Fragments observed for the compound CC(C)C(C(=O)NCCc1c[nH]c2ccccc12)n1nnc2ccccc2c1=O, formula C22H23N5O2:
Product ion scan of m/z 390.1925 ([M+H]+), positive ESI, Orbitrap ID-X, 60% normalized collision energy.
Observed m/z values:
55.0542 64; 72.0807 117; 117.0698 125; 132.0444 137; 132.0807 104; 143.0730 92; 144.0807 1000; 174.0914 83; 217.0885 55; 218.0965 53; 234.0913 38; 246.0911 127
